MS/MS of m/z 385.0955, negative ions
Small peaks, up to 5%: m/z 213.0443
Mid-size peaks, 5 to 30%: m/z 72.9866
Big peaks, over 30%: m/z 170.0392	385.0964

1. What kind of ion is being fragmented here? [M-H]-
2. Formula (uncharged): C16H17F3N4O2S
3. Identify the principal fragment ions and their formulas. 170.0392 C6H8N3OS-
4. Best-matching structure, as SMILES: O=C(NCCc1ccc(C(F)(F)F)cc1)Nc1nnc(C2CCCO2)s1
5. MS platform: Bruker timsTOF Pro 2
6. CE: 20/40/60 eV combined
7. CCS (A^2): 195.5
